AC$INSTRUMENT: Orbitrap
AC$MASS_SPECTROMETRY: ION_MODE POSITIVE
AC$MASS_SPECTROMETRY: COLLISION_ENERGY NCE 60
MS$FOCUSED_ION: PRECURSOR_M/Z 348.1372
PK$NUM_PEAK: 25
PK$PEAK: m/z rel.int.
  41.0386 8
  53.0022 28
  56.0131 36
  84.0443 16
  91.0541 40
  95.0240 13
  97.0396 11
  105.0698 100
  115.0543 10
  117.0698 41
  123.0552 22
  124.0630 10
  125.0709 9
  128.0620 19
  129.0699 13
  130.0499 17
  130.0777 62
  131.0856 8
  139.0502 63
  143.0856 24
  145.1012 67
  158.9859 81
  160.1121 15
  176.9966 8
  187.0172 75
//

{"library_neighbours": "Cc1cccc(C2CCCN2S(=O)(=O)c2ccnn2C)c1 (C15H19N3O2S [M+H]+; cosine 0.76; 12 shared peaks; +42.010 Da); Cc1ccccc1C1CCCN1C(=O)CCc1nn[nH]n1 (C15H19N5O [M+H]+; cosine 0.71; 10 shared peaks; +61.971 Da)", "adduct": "[M+H]+", "candidate_formulas": "C14H25ClF3NOS (+0.5 ppm), C20H17F4N (+0.6 ppm), C9H25N5O5S2 (+0.6 ppm), C17H21N3O3S (-1.3 ppm), C12H24F2NO6P (-2.9 ppm); 35 CHNOPSFCl formulas within 5 ppm", "formula": "C17H21N3O3S", "diagnostic_ions": "91.0541 = benzyl/tropylium", "smiles": "Cc1cccc(C2CCCN2S(=O)(=O)c2cnn3c2OCCC3)c1"}
